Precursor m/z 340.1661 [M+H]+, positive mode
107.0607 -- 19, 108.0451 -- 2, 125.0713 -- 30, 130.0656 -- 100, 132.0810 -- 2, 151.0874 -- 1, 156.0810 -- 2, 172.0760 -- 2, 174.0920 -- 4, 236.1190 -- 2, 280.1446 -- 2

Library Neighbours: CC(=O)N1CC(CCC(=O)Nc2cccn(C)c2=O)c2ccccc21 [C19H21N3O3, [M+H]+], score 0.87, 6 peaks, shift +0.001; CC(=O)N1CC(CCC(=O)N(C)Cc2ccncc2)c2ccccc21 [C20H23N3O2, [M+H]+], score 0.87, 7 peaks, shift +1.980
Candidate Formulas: C19H21N3O3 (+1.6 ppm), C9H22FN9O2S (-3.8 ppm), C9H22ClF4N7 (+7.9 ppm), C16H25N3O3S (-8.4 ppm); 44 CHNOPSFCl formulas within 10 ppm
Formula: C19H21N3O3
Fragments: 174.0920 C11H12NO+, 130.0656 C9H8N+, 125.0713 C6H9N2O+, 107.0607 C6H7N2+
Groups: amide; alcohol; benzene ring; pyridine
Name: 3-(1-acetyl-2,3-dihydro-1H-indol-3-yl)-N-[4-(hydroxymethyl)pyridin-3-yl]propanamide
Smiles: CC(=O)N1CC(CCC(=O)Nc2cnccc2CO)c2ccccc21
Instrument: Bruker timsTOF Pro 2
Collision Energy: 40 eV
Ccs: 171.9
